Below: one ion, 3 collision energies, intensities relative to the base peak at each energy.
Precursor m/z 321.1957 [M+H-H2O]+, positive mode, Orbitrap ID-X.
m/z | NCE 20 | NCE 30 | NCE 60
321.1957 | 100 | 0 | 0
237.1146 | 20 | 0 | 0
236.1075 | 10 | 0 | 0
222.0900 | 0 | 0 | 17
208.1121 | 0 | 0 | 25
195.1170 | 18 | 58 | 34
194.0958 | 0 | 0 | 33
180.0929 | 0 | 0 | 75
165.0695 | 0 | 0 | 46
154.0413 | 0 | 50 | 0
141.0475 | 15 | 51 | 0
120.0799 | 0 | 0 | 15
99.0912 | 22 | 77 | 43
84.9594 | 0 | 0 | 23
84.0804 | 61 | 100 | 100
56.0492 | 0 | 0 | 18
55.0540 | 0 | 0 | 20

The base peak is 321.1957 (C21H25N2O+) when the collision energy is low and 84.0804 (C5H10N+) when it is high.
{"fragments": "237.1146 C16H15NO+, 236.1075 C16H14NO+, 222.0900 C15H12NO+, 208.1121 C15H14N+, 195.1170 C15H15+, 194.0958 C14H12N+, 180.0929 C14H12+, 165.0695 C13H9+", "formula": "C21H26N2O2", "name": "2-hydroxy-2,2-bis(3-methylphenyl)-N-(1-piperidinyl)acetamide", "smiles": "Cc1cccc(C(O)(C(=O)NN2CCCCC2)c2cccc(C)c2)c1"}
